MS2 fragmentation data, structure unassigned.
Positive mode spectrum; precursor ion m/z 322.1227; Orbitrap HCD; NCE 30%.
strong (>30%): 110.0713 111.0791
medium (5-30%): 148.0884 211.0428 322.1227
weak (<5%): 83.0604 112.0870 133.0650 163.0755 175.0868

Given [M+H]+, one obtains M = 322.1227 - 1.0073 = 321.1154 Da.
Elemental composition C15H19N3O3S (+2.2 ppm, RDBE 8), picked from 27 formulas within 5 ppm.
MS2 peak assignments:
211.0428 C10H11O3S+, loss of C5H9N3
148.0884 C10H12O+, loss of C5H8N3O2S
133.0650 C9H9O+, loss of C6H11N3O2S
111.0791 C5H9N3+, loss of C10H11O3S
110.0713 C5H8N3+, loss of C10H12O3S
Possible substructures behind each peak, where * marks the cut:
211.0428 *S(=O)(=O)c1ccc2c(c1)CC(C)(C)O2
148.0884 *c1ccc2c(c1)CC(C)(C)O2
111.0791 *N(C)c1ccn(C)n1
110.0713 *N(C)c1ccn(C)n1
Solution: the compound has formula C15H19N3O3S and SMILES c1cn(C)nc1N(C)S(=O)(=O)c1ccc2c(c1)CC(C)(C)O2.
